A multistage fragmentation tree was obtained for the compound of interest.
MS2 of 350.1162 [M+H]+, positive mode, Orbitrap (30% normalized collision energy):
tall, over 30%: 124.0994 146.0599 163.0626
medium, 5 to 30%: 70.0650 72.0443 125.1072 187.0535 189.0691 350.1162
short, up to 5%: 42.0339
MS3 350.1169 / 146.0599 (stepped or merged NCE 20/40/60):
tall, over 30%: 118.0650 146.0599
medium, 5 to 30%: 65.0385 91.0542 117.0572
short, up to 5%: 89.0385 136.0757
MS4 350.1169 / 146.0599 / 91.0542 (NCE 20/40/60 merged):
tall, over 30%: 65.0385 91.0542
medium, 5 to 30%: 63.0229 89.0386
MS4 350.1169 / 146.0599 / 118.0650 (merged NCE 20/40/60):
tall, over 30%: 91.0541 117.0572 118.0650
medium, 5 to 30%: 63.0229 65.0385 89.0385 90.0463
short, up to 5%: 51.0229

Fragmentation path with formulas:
C16H20N3O4S+, minus C7H12N2O3S gives C9H8NO+, minus C2HNO gives C7H7+
C16H20N3O4S+, minus C7H12N2O3S gives C9H8NO+, minus CO gives C8H8N+
1. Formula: C16H19N3O4S
2. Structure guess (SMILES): CCn1nc(C)c(S(=O)(=O)N2CCc3cc(C(=O)O)ccc32)c1C
3. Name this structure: 1-[(1-ethyl-3,5-dimethyl-1H-pyrazol-4-yl)sulfonyl]-2,3-dihydro-1H-indole-5-carboxylic acid
